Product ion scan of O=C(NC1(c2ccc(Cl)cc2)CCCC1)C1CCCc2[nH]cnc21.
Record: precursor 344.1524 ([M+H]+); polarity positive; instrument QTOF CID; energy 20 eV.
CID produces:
(121.0769,11) (C7H9N2+)
(125.0161,3) (C7H6Cl+)
(166.0985,100)
(179.0631,32) (C11H12Cl+)
